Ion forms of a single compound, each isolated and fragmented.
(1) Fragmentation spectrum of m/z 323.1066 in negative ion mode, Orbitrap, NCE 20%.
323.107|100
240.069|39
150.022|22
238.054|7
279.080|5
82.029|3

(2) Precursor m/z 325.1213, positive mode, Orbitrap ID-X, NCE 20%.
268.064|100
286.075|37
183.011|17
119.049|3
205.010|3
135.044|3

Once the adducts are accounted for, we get 324.1139 from 323.1066 as [M-H]-; 324.1140 from 325.1213 as [M+H]+.
1. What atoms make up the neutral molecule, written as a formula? C15H20N2O4S
2. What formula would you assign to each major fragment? from the [M+H]+ precursor, 268.064 C12H14NO4S+; 183.011 C8H7O3S+; 119.049 C8H7O+
3. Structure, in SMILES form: Cc1ccc(S(=O)(=O)N2CCOCC2)cc1C(=O)NC1CC1
